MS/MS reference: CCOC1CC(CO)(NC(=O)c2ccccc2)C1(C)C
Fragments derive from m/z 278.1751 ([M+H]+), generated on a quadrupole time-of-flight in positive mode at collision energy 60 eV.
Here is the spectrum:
77.039 = 100;
91.055 = 5;
94.066 = 6;
95.073 = 3;
105.034 = 33
